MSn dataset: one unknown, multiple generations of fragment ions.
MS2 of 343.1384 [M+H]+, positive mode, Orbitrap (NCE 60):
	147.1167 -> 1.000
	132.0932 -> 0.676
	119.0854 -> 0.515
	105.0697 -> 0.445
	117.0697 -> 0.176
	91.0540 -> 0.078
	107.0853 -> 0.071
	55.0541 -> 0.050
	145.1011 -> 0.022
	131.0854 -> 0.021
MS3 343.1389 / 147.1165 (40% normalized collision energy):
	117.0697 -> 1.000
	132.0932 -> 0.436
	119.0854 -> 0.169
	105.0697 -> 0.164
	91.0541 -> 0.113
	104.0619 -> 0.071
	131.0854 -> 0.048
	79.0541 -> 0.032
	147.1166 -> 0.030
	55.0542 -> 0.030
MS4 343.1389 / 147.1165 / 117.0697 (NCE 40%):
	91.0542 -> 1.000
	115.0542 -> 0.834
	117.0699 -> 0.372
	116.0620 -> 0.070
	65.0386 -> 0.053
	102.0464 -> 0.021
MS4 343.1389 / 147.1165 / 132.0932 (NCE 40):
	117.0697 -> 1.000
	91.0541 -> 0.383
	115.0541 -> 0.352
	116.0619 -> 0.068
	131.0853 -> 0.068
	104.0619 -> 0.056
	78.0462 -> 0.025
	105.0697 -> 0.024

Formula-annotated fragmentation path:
C18H20FN4S+, minus C7H5FN4S gives C11H15+, minus C2H6 gives C9H9+
C18H20FN4S+, minus C7H5FN4S gives C11H15+, minus CH3 gives C10H12+
Deduce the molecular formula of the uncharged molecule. C18H19FN4S. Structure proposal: CC(C)(C)c1ccc(CSc2nnnn2-c2ccccc2F)cc1.
